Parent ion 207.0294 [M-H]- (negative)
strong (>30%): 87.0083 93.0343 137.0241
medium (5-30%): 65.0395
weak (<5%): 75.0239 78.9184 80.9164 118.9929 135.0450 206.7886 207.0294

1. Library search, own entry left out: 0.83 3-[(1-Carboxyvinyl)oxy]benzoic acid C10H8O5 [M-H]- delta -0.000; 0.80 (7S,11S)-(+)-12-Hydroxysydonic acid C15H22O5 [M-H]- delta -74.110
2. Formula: C10H8O5
3. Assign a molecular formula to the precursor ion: C10H7O5-
4. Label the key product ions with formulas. 137.0241 C7H5O3-, 93.0343 C6H5O-, 87.0083 C3H3O3-, 65.0395 C5H5-
5. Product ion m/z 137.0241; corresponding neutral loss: C3H2O2
6. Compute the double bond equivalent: 7
7. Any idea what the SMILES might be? c1(C(=O)O)ccccc1OC(=O)C(C)=O
8. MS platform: Orbitrap ID-X, MSn scans merged into one pseudo-MS2
9. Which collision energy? merged NCE 15/20/40/60
